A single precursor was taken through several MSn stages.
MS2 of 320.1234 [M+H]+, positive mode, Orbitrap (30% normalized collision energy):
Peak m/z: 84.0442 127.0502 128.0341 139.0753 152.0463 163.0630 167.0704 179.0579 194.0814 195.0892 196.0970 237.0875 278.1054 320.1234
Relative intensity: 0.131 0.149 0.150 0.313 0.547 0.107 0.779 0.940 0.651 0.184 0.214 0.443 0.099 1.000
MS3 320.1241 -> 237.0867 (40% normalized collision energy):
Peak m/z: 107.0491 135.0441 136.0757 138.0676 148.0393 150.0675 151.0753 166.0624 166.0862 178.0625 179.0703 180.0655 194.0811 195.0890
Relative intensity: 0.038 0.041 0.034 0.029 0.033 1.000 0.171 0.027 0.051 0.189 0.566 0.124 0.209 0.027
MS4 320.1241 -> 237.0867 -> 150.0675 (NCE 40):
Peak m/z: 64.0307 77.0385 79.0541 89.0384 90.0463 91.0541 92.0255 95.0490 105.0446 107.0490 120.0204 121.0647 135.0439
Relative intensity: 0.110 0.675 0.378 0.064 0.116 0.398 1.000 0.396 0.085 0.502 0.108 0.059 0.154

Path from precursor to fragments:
C15H18N3O5+ -(C4H5NO)-> C11H13N2O4+ -(C2H3N2O2)-> C9H10O2+
Formula	C15H17N3O5
Smiles	COc1cc(OC)c(OC)cc1C=NNC(=O)c1cc(C)on1
Name	5-methyl-N'-(2,4,5-trimethoxybenzylidene)-3-isoxazolecarbohydrazide
